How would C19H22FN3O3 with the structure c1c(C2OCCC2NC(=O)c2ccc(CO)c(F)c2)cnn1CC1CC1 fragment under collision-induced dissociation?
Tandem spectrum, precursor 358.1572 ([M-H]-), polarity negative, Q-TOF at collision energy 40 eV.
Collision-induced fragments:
strong (>30%): 105.0346 [C7H5O-] 125.0409 [C7H6FO-]
medium (5-30%): 77.0394 [C6H5-] 95.0298 [C6H4F-] 121.0769 [C7H9N2-] 168.0470 [C8H7FNO2-] 232.1098 328.1476 [C18H19FN3O2-] 358.1577 [C19H21FN3O3-]
weak (<5%): 95.0338 246.0803
